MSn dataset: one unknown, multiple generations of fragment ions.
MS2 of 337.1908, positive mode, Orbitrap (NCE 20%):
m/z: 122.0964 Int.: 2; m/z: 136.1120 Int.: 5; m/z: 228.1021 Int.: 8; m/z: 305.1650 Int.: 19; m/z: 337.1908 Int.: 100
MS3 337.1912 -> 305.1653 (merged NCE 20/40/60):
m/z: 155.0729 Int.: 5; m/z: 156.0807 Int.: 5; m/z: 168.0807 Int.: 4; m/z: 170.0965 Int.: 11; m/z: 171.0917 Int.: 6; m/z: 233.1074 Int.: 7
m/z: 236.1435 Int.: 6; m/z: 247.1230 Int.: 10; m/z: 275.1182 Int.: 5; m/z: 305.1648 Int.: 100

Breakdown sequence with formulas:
C21H25N2O2+ -(CH4O)-> C20H21N2O+
- In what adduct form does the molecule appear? [M+H]+
- Chemical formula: C21H24N2O2
- Identify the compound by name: Tabersonine
- Inferred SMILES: CCC12C=CCN3CCC4(C(=C(C(=O)OC)C1)Nc1ccccc14)C32
